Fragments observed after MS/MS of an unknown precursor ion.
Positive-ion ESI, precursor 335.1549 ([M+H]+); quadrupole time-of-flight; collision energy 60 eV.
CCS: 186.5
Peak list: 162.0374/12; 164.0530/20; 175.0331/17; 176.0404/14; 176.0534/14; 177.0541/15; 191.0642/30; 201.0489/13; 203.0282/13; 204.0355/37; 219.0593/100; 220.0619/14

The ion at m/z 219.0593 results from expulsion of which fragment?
C5H12N2O
What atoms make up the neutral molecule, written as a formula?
C16H22N4O2S
Equivalents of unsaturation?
8
Substructures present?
amide; imide; nitrile; urea; thioether; pyridine
Proposed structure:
Cc1cc(C)c(C#N)c(SC(C)C(=O)NC(=O)NCC(C)C)n1
Exam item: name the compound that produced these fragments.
1-{2-[(3-cyano-4,6-dimethylpyridin-2-yl)sulfanyl]propanoyl}-3-(2-methylpropyl)urea
